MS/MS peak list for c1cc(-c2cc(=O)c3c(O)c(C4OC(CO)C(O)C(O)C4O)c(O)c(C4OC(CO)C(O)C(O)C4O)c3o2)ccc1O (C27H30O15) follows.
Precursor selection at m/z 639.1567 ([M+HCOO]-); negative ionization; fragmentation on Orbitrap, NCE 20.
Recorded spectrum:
m/z (Th) & int \\
239.0345 & 109 \\
293.0438 & 58 \\
413.0859 & 845 \\
413.1491 & 36 \\
593.1494 & 999 \\
